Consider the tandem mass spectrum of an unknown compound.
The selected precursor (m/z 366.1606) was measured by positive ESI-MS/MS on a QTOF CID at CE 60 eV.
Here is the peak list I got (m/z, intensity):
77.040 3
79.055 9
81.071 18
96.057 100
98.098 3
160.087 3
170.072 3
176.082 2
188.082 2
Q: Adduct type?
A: [M+H]+
Q: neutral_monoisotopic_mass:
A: 365.1522
Q: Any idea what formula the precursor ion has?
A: C16H24N5O3S+
Q: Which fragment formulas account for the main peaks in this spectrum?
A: 96.057 C4H6N3+, 81.071 C6H9+, 79.055 C6H7+
Q: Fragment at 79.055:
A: C6H7+
Q: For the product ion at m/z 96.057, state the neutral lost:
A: C12H18N2O3S
Q: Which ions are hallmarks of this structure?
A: 77.040 = phenyl
Q: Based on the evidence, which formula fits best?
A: C16H23N5O3S
Q: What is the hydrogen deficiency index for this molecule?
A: 8
Q: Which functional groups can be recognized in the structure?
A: primary amine; sulfonamide; benzene ring
Q: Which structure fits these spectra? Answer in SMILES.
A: Cn1ncnc1COc1ccc(S(=O)(=O)NC2CCCC2CN)cc1
